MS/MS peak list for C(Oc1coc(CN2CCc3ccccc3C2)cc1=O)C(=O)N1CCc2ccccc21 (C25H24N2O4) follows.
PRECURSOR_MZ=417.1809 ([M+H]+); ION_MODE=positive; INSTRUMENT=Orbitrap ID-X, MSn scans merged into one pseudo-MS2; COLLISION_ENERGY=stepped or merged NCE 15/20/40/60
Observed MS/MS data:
dominant, over 30%	298.1074
intermediate, 5 to 30%	53.0384	55.0541	81.0333	83.0489	109.0282	111.0438	132.0806	138.0310	139.0388	146.0963	166.0498	417.1807
minor, up to 5%	117.0697	167.0337	170.0964	270.1126
